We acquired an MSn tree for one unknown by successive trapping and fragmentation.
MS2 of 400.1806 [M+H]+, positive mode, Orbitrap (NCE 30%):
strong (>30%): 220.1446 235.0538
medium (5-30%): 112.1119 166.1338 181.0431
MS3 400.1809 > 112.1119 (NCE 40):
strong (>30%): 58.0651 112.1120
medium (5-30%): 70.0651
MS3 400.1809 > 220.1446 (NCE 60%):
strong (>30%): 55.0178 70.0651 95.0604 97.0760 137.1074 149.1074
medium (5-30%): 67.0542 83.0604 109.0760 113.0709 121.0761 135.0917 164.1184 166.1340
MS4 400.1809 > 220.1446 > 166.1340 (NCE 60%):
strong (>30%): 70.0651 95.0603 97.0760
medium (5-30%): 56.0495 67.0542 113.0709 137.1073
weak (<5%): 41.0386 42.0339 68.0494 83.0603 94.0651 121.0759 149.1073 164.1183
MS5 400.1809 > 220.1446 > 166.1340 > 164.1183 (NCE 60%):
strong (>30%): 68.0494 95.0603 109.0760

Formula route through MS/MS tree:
C20H26N5O2S+ -(C13H12N4O2S)-> C7H14N+
C20H26N5O2S+ -(C8H8N2OS)-> C12H18N3O+ -(C3H2O)-> C9H16N3+ -(H2)-> C9H14N3+
{"formula": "C20H25N5O2S", "name": "5,6-dimethyl-3-{3-[3-(3-methyl-1H-pyrazol-5-yl)piperidin-1-yl]-3-oxopropyl}-3H,4H-thieno[2,3-d]pyrimidin-4-one", "smiles": "c12c(C)c(C)sc1ncn(CCC(=O)N1CCCC(c3cc(C)[nH]n3)C1)c2=O"}
